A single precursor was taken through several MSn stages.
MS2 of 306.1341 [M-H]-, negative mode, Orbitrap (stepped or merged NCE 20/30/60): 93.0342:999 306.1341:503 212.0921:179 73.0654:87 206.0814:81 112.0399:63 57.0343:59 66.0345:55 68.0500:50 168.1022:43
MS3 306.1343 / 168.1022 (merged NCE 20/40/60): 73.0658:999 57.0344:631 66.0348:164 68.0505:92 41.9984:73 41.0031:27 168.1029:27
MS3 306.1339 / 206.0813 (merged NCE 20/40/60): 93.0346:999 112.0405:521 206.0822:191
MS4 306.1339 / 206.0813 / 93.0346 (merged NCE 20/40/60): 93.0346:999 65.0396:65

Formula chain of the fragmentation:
C16H20NO5-, minus C7H6O3 gives C9H14NO2-
C16H20NO5-, minus C5H8O2 gives C11H12NO3-, minus C5H7NO2 gives C6H5O-
Give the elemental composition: C16H21NO5
Which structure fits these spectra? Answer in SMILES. CC(C)(C)OC(=O)N1CC(Oc2ccccc2)CC1C(=O)O
